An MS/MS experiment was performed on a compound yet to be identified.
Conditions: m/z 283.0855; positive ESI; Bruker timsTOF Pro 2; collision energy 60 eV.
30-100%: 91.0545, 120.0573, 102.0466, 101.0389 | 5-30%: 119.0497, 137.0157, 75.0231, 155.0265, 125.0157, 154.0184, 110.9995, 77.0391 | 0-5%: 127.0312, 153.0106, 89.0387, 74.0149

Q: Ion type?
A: [M+H]+
Q: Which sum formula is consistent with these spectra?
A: C13H15ClN2O3
Q: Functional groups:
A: imide, urea, benzene ring, aryl chloride
Q: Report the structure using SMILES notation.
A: CCOc1ccc(Cl)cc1CCN1C(=O)CNC1=O
